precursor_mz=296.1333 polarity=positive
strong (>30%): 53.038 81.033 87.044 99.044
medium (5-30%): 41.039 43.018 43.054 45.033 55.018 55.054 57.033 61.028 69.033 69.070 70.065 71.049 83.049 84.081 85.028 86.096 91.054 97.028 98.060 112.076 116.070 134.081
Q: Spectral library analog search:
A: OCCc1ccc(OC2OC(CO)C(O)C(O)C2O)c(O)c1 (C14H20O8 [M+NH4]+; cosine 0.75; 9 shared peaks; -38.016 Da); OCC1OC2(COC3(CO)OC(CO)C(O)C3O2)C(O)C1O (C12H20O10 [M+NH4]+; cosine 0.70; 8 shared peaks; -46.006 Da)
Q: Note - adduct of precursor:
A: [M+NH4]+
Q: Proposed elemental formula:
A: C11H18O8
Q: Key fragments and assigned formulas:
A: 99.044 C5H7O2+, 87.044 C4H7O2+, 85.028 C4H5O2+, 81.033 C5H5O+, 53.038 C4H5+
Q: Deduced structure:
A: C=C(CCOC1OC(CO)C(O)C(O)C1O)C(=O)O
Q: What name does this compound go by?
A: Securiterpenoside
Q: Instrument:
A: Orbitrap ID-X
Q: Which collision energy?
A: NCE 60
